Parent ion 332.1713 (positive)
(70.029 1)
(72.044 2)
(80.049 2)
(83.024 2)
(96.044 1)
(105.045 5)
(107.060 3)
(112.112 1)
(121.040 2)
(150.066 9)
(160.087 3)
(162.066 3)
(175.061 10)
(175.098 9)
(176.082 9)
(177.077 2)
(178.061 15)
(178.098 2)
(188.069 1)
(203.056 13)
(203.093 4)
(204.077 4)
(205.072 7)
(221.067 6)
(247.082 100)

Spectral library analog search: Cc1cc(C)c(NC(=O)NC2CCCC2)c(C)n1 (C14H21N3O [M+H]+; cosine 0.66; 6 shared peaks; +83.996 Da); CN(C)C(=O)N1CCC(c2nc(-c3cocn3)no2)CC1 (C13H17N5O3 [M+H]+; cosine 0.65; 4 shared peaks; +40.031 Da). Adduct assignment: [M+H]+. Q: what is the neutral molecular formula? C16H21N5O3. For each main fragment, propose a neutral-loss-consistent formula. 247.082 C11H11N4O3+; 221.067 C9H9N4O3+; 205.072 C9H9N4O2+; 203.056 C9H7N4O2+; 175.061 C8H7N4O+. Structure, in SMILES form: Cc1cn2c(nc3c2c(=O)n(CCN2CCCCC2)c(=O)n3C)o1. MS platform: Orbitrap ID-X. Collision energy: 60% (normalized).
